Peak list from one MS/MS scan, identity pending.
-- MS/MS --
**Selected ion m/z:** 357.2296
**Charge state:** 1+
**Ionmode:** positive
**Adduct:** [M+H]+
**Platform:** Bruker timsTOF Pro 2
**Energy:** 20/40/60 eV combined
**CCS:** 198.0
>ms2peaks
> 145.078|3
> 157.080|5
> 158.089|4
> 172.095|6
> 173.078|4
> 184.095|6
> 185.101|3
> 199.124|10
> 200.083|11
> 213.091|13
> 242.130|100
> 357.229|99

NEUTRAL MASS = 356.2212
PRECURSOR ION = C20H29N4O2+
FRAGMENTS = 242.130 C14H16N3O+, 200.083 C11H10N3O+, 199.124 C13H15N2+
FORMULA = C20H28N4O2
RDBE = 9
GROUPS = urea, benzene ring, pyrazole
SMILES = n1cc(NC(=O)NC2CCCOCC2)c(CCC)n1-c1cccc(C)c1
